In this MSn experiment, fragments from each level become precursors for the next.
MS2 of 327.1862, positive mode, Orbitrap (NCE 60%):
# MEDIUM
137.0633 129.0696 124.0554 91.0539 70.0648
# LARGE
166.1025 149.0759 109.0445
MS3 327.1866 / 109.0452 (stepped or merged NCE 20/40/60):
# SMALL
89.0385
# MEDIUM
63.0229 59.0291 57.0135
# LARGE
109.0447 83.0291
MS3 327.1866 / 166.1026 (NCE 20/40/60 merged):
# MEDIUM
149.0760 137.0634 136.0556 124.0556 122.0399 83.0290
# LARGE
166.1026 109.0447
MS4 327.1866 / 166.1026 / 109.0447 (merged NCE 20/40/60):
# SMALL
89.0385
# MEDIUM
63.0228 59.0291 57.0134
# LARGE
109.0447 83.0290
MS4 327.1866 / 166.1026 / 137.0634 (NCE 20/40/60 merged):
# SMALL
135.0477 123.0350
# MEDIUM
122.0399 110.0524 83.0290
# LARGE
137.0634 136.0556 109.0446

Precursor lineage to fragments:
C20H24FN2O+, minus C13H18N2O gives C7H6F+
C20H24FN2O+, minus C10H11NO gives C10H13FN+, minus C3H7N gives C7H6F+
C20H24FN2O+, minus C10H11NO gives C10H13FN+, minus C2H5 gives C8H8FN+
Question: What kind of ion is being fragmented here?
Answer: [M+H]+
Question: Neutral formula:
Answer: C20H23FN2O
Question: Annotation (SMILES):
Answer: O=C(NCCCc1ccccc1)NCC1(c2ccc(F)cc2)CC1
